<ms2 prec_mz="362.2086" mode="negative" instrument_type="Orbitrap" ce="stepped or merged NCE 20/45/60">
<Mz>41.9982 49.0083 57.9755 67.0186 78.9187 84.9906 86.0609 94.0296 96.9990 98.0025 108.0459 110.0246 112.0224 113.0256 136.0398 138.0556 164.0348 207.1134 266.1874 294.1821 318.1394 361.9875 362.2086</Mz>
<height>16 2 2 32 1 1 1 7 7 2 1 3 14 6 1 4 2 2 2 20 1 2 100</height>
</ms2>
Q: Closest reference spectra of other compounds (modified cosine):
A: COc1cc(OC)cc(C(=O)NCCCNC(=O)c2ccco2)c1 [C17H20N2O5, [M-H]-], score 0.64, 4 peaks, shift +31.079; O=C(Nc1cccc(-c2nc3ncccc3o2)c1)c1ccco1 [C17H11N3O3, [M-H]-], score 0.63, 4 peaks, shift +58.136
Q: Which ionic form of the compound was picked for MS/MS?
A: [M-H]-
Q: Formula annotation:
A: C19H29N3O4
Q: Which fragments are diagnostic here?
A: 41.9982 = cyanate
Q: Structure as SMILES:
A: CC(NC(=O)c1ccoc1)C(=O)NCC1(N2CCOCC2)CCCCC1
